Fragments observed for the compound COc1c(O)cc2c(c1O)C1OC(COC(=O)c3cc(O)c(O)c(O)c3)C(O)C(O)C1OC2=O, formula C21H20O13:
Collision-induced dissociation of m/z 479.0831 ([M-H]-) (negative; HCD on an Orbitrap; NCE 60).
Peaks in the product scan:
Product m/z  Int.
123.0083     7
124.0161     10
125.0238     18
165.0188     7
168.0058     9
169.0136     16
190.0265     6
192.0058     100
193.0135     71
194.0213     12
206.0213     5
207.0292     17
211.0242     15
222.0163     5
234.0163     19
312.0483     6
